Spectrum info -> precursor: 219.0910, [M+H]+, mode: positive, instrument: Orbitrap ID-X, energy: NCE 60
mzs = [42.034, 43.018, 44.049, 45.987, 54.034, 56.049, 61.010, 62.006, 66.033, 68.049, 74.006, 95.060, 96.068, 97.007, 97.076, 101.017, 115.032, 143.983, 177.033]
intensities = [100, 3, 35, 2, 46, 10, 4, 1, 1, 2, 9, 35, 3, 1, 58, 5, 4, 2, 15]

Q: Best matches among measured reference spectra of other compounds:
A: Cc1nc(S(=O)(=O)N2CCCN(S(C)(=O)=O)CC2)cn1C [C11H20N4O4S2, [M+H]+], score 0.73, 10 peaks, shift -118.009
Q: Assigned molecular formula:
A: C7H14N4O2S
Q: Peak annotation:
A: 115.032 C4H7N2S+, 101.017 C3H5N2S+, 97.076 C5H9N2+, 96.068 C5H8N2+, 95.060 C5H7N2+, 44.049 C2H6N+, 42.034 C2H4N+
Q: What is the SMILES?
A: Cc1nc(S(=O)(=O)NCCN)cn1C
